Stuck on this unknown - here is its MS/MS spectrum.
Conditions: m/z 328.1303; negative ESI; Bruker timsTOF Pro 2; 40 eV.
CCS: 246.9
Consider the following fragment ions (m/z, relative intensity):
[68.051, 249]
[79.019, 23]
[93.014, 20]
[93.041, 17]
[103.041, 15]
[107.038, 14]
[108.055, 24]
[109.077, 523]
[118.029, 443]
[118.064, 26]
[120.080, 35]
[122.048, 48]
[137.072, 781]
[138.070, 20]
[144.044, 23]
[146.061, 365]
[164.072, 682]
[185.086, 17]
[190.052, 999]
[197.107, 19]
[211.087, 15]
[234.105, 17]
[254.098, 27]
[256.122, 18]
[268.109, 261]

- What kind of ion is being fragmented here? [M-H]-
- State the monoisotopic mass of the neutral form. 329.1376
- Label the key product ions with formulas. 190.052 C10H8NO3-, 164.072 C9H10NO2-, 137.072 C7H9N2O-
- Lost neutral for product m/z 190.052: C7H10N2O
- Formula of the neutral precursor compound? C17H19N3O4
- How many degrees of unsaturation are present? 10
- Resolved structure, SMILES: Cc1nn(C)c(=O)c(C(=O)Nc2ccc(CCC(=O)O)cc2)c1C
